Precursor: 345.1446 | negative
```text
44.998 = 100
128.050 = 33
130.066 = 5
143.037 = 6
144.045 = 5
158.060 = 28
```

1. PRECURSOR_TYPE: [M+HCOO]-
2. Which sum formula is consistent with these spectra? C17H20N2O3
3. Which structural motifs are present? amide, methoxy, benzene ring, pyridine
4. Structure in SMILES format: COc1ccc2nccc(C(=O)NCC3CCOCC3)c2c1
5. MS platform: Orbitrap ID-X
6. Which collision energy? 60% (normalized)
